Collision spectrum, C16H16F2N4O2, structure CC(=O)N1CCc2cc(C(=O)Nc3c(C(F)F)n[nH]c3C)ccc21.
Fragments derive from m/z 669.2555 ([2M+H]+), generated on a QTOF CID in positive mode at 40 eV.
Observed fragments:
315.125 100
295.119 30
335.132 29
253.108 6
162.092 2
Ion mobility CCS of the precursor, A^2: 234.0
